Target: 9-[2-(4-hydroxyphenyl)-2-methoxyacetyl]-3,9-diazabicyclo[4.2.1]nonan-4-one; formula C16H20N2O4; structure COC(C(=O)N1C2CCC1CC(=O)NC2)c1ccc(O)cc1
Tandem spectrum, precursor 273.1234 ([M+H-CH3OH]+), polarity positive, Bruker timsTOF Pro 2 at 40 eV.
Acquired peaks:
Dominant [over 30%]: 107.050 [C7H7O+]
Intermediate [5 to 30%]: 203.118 [C12H15N2O+] 139.088 [C7H11N2O+] 122.061 [C7H8NO+] 77.040 [C6H5+]
Minor [up to 5%]: 82.066 [C5H8N+] 80.050 [C5H6N+] 79.055 [C6H7+]
